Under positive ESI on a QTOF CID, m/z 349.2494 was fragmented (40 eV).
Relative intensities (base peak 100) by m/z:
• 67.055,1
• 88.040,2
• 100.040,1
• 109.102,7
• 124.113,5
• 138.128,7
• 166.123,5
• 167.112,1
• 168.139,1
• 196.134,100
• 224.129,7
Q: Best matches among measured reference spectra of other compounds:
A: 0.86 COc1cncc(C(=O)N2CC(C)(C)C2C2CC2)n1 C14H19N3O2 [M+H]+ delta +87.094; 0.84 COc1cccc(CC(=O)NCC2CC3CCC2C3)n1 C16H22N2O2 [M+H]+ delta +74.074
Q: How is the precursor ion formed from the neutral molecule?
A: [M+H]+
Q: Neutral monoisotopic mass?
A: 348.2413
Q: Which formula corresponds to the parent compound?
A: C20H32N2O3
Q: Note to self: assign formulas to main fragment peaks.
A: 224.129 C12H18NO3+, 196.134 C11H18NO2+, 109.102 C8H13+
Q: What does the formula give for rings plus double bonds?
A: 6
Q: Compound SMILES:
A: O=C(COCC(=O)N1CCC2CCCCC21)N1CCC2CCCCC21
Q: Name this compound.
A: 1-(octahydro-1H-indol-1-yl)-2-[2-(octahydro-1H-indol-1-yl)-2-oxoethoxy]ethan-1-one
